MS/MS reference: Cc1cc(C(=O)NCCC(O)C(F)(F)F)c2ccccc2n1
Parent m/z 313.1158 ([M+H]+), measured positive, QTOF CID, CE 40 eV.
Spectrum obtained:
m/z 313.1168 = 100% | 285.1215 = 13% | 199.0876 = 5% | 187.0878 = 27% | 185.1082 = 6% | 172.0763 = 4% | 171.0945 = 4% | 170.0970 = 5% | 160.0764 = 35% | 159.0921 = 3% | 158.0889 = 3% | 157.0897 = 14% | 144.0817 = 53% | 143.0736 = 38% | 142.0654 = 6% | 128.0498 = 3%.
